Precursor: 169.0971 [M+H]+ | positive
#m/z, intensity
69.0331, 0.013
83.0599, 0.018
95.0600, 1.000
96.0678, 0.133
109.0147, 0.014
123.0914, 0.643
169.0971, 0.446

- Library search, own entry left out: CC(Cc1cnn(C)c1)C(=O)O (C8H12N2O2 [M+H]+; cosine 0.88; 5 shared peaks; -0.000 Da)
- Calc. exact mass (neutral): 168.0899
- What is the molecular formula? C8H12N2O2
- Annotate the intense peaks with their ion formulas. 123.0914 C7H11N2+; 96.0678 C5H8N2+; 95.0600 C5H7N2+
- double_bond_equivalents: 4
- Annotation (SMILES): CC(Cc1ccnn1C)C(=O)O
- MS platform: Orbitrap ID-X
- Which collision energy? NCE 30%
